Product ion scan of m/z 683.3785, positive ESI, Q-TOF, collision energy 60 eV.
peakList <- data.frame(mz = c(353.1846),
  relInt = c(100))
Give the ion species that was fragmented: [2M+Na]+. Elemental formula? C19H26N2O3. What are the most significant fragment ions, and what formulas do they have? 353.1846 C19H26N2NaO3+.
